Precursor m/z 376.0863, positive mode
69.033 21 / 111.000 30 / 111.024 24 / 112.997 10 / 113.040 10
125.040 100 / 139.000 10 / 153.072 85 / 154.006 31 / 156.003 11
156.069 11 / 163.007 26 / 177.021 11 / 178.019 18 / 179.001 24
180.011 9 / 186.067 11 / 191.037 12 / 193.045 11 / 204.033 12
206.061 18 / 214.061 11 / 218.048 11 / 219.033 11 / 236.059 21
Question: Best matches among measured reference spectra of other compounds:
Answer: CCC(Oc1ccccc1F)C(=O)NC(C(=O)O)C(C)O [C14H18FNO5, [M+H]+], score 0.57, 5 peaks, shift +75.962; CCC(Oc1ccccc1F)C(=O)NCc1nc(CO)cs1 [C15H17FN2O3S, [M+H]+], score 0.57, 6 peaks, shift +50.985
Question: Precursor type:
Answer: [M+H]+
Question: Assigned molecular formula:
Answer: C18H15ClFN3O3
Question: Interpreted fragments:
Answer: 153.072 C9H10FO+, 125.040 C7H6FO+, 111.024 C6H4FO+, 111.000 C6H4Cl+, 69.033 C4H5O+
Question: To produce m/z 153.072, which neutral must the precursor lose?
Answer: C9H6ClN3O2
Question: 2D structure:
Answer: CCC(Oc1ccccc1F)C(=O)Nc1nonc1-c1ccc(Cl)cc1
Question: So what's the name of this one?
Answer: N-[4-(4-chlorophenyl)-1,2,5-oxadiazol-3-yl]-2-(2-fluorophenoxy)butanamide
Question: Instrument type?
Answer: Bruker timsTOF Pro 2
Question: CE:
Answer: 40 eV
Question: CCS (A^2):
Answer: 181.6
